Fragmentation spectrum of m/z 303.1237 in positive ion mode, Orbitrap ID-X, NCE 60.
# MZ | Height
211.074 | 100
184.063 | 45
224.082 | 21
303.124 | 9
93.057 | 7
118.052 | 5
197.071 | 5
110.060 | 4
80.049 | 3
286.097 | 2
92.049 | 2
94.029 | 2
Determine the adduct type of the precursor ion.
[M+H]+
Candidate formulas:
C10H15F5N4O (-0.6 ppm), C18H14N4O (-1.1 ppm), C10H16ClFN8 (-2.1 ppm); 22 CHNOPSFCl formulas within 5 ppm
Predicted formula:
C18H14N4O
The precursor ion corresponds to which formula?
C18H15N4O+
Can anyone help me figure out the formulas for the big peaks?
224.082 C13H10N3O+; 211.074 C12H9N3O+; 93.057 C6H7N+
Output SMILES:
c1ccc(CNc2ccc(-c3nc4ncccc4o3)cc2)nc1
